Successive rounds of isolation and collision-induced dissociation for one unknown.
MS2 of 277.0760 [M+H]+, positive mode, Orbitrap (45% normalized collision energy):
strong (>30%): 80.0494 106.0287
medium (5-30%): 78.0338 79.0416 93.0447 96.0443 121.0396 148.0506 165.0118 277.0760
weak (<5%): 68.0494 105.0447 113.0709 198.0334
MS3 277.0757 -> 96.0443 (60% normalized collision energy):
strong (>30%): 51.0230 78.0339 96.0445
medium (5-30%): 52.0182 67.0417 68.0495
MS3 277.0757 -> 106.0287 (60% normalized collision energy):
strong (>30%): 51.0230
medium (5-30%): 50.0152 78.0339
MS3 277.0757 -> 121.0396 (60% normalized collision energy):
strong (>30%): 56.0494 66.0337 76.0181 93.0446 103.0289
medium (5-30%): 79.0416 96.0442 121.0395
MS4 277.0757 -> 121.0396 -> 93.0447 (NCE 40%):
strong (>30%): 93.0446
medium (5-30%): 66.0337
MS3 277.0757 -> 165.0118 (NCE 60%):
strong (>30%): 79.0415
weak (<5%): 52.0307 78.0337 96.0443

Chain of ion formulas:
C12H13N4O2S+ -(C6H9N3OS)-> C6H4NO+
C12H13N4O2S+ -(C6H8N2OS)-> C6H5N2O+ -(CO)-> C5H5N2+
C12H13N4O2S+ -(C5H8N2O)-> C7H5N2OS+
formula	C12H12N4O2S
smiles	O=C(Nc1nnc(C2CCOC2)s1)c1cccnc1
